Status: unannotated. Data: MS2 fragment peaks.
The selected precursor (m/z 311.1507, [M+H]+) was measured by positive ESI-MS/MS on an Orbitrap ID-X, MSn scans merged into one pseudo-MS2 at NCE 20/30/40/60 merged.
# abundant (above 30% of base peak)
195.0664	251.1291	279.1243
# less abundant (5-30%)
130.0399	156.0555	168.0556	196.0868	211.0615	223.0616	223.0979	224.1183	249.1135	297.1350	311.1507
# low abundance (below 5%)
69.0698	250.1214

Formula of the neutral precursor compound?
C17H18N4O2
Molecular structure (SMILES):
COC(=O)C(C#N)c1nc2ccccc2nc1N1CCCCC1
